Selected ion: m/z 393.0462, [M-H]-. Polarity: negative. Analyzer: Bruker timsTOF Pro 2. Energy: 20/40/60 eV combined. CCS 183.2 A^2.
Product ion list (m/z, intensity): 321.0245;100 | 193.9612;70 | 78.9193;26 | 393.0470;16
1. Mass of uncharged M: 394.0528
2. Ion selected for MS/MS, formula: C17H18BrN2O4-
3. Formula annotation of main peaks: 321.0245 C14H14BrN2O2-; 193.9612 C8H5BrN-; 78.9193 Br-
4. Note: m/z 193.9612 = C8H5BrN-
5. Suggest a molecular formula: C17H19BrN2O4
6. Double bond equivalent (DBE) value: 9
7. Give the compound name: 3-[1-(3-bromo-1H-indol-2-yl)-N-(oxan-4-yl)formamido]propanoic acid
8. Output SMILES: O=C(O)CCN(C(=O)c1[nH]c2ccccc2c1Br)C1CCOCC1
